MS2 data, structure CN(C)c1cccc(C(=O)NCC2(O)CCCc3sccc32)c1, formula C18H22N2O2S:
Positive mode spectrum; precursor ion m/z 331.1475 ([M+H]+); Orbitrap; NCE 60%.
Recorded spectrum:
42.034 11 C2H4N+
79.054 14 C6H7+
91.054 4 C7H7+
93.069 4
103.054 2 C8H7+
105.057 6 C7H7N+
106.065 9 C7H8N+
107.073 4 C7H9N+
115.054 3
120.080 100 C8H10N+
122.096 8 C8H12N+
124.075 10
134.018 2 C8H6S+
134.060 45 C8H8NO+
138.091 43
148.075 70 C9H10NO+
149.042 7 C9H9S+
153.036 6 C8H9OS+
163.086 4 C9H11N2O+
175.087 2 C10H11N2O+
